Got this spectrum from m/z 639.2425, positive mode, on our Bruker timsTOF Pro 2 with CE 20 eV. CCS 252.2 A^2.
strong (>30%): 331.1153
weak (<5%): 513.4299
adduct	[2M+Na]+
formula	C17H16N4O2
rdbe	12
